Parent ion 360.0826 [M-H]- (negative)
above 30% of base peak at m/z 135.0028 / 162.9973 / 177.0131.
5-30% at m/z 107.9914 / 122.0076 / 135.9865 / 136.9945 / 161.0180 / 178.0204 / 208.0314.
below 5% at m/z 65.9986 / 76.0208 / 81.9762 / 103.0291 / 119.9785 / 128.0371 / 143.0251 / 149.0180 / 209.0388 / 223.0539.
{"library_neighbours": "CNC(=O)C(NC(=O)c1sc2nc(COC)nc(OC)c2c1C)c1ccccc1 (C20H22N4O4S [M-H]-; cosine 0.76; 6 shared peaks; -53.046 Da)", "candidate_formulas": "C17H16FN3O3S (+0.7 ppm), C17H19N3O2S2 (-5.5 ppm), C12H22F2NO5PS (-7.1 ppm), C10H21FN3O6PS (+7.2 ppm); 109 CHNOPSFCl formulas within 10 ppm", "formula": "C17H16FN3O3S", "smiles": "COCc1nc(OC)c2c(C)c(C(=O)Nc3ccc(F)cc3)sc2n1", "instrument": "Bruker timsTOF Pro 2", "collision_energy": "60 eV", "ccs": "188.1"}
